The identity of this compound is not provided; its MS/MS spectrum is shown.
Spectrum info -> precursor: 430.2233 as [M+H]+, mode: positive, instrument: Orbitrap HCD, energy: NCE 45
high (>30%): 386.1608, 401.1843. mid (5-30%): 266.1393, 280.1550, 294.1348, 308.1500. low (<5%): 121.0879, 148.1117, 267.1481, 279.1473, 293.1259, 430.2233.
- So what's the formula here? C25H27N5O2
- Structure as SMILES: N(CC)(CC)c1ccc(-n2nc3cc(C)c(NC(=O)COc4ccccc4)cc3n2)cc1
- Known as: N-{2-[4-(diethylamino)phenyl]-6-methyl-2H-benzotriazol-5-yl}-2-phenoxyacetamide
